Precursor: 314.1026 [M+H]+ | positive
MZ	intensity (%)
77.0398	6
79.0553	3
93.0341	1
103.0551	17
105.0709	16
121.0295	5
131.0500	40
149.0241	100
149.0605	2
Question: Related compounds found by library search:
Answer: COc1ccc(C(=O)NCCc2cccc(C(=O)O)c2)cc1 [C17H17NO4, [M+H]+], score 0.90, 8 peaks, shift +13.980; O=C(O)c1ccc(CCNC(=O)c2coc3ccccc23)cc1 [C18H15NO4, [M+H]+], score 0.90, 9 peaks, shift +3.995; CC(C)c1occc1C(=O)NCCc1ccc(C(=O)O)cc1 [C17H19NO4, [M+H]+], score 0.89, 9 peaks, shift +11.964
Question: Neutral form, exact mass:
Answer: 313.0950
Question: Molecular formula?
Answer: C17H15NO5
Question: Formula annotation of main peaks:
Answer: 149.0241 C8H5O3+; 131.0500 C9H7O+; 121.0295 C7H5O2+; 105.0709 C8H9+; 103.0551 C8H7+; 79.0553 C6H7+; 77.0398 C6H5+
Question: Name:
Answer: 4-{2-[(1,3-dioxaindan-4-yl)formamido]ethyl}benzoic acid
Question: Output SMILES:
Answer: O=C(O)c1ccc(CCNC(=O)c2cccc3c2OCO3)cc1
Question: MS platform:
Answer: Bruker timsTOF Pro 2
Question: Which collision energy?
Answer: 40 eV
Question: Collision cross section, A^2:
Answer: 170.2
